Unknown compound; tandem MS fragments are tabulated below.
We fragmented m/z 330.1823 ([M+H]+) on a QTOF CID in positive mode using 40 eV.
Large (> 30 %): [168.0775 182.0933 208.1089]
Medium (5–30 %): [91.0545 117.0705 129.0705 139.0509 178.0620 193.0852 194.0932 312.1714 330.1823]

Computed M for [M+H]+: 330.1823 - 1.0073 = 329.1750
Q: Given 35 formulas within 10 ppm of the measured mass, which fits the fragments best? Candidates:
C18H23N3O3 +3.3 ppm, 100%
C13H24ClN7O +5.9 ppm, 96%
C12H24N7O2P +6.4 ppm, 100%
C11H20FN9O2 +8.0 ppm, 100%
Candidate C18H23N3O3 preferred (+3.3 ppm, RDBE 9); candidates such as C12H24N7O2P achieve the same coverage only with more heteroatom kinds.
Fragments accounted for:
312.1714 C18H22N3O2+, loss of water (H2O)
208.1089 C10H14N3O2+, loss of C8H10O
194.0932 C9H12N3O2+, loss of C9H12O
182.0933 C8H12N3O2+, loss of C10H12O
168.0775 C7H10N3O2+, loss of C11H14O
139.0509 C6H7N2O2+, loss of C12H17NO
129.0705 C10H9+, loss of C8H15N3O3
117.0705 C9H9+, loss of C9H15N3O3
91.0545 C7H7+, loss of C11H17N3O3; benzyl/tropylium
Product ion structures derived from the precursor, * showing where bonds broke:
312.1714 *CC1CN(c2nc(OC)cc(OC)n2)CCC1c1ccccc1
194.0932 *CCN(C*)c1nc(OC)cc(OC)n1
139.0509 *c1nc(OC)cc(OC)n1
117.0705 *CCC(*)c1ccccc1
Output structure COc1cc(OC)nc(N2CCC(c3ccccc3)C(CO)C2)n1, formula C18H23N3O3.
